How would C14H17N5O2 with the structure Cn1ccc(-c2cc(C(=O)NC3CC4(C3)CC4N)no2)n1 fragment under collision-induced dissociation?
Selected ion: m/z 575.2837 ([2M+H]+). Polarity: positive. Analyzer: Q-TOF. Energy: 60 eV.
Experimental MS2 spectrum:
strong (>30%): 215.0942 176.0472 109.0400
medium (5-30%): 193.0720 190.0894 110.0616 109.0760 96.0810 96.0458 92.0497 79.0542
